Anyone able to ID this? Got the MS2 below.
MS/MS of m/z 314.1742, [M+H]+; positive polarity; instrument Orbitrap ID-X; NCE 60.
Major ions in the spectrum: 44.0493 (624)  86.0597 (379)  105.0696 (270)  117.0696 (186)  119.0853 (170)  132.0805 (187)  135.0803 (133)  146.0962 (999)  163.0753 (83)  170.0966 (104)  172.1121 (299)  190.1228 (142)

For [M+H]+ the neutral molecule weighs 314.1742 - 1.0073 = 313.1669.
How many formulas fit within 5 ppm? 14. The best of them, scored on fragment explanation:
C13H24N5O2P +0.5 ppm, 97%
C12H20FN7O2 +2.1 ppm, 97%
C19H23NO3 -2.8 ppm, 100%
C12H23N7OS -5.0 ppm, 97%
Tie-break: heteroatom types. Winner C19H23NO3 (-2.8 ppm, RDBE 9); runner-up C13H24N5O2P needs more element kinds.
Fragment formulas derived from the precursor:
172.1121 C12H14N+, loss of C7H10O3
146.0962 C10H12N+, loss of C9H12O3
132.0805 C9H10N+, loss of C10H14O3
117.0696 C9H9+, loss of C10H15NO3
105.0696 C8H9+, loss of C11H15NO3
86.0597 C4H8NO+, loss of C15H16O2
44.0493 C2H6N+, loss of C17H18O3
Suggested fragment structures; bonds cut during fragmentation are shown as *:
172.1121 *CC(*)CN1CCc2ccccc2C1
146.0962 *CN1CCc2ccccc2C1
132.0805 *N1CCc2ccccc2C1
117.0696 *CCc1ccccc1C*
Here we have 1-(3,4-dihydro-1H-isoquinolin-2-yl)-3-(3-methoxyphenoxy)propan-2-ol, C19H23NO3, whose SMILES is COc1cccc(OCC(O)CN2CCc3ccccc3C2)c1.
